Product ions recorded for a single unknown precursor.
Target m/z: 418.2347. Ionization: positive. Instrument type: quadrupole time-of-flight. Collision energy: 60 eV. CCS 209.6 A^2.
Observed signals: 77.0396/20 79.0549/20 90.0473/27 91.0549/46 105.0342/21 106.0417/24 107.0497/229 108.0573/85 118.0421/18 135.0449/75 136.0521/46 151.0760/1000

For [M+H]+ the neutral molecule weighs 418.2347 - 1.0073 = 417.2274.
79 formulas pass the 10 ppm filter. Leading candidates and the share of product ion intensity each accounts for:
C19H32FN3O6 -0.2 ppm, 100%
C15H31N9O3S +0.9 ppm, 100%
C22H31N3O5 +2.5 ppm, 100%
Candidate C22H31N3O5 preferred (+2.5 ppm, RDBE 9); candidates such as C19H32FN3O6 achieve the same coverage only with more heteroatom kinds.
Diagnostic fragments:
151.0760 C9H11O2+, loss of C13H21N3O3
135.0449 C8H7O2+, loss of C14H25N3O3
107.0497 C7H7O+, loss of C15H25N3O4; hydroxybenzyl
91.0549 C7H7+, loss of C15H25N3O5; benzyl/tropylium
The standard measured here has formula C22H31N3O5 and structure COc1ccc(CN2CCC(OC)(c3nc(C4CCOCC4)no3)CC2)cc1OC.
